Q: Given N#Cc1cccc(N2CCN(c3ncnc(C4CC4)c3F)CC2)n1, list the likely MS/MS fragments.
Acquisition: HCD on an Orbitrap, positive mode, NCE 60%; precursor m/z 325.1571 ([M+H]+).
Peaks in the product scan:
Product m/z & Relative \\
120.055 & 3 \\
121.039 & 28 \\
139.066 & 2 \\
144.055 & 5 \\
146.071 & 8 \\
148.050 & 10 \\
152.074 & 2 \\
153.082 & 10 \\
157.063 & 7 \\
160.087 & 6 \\
172.087 & 100 \\
180.093 & 10 \\
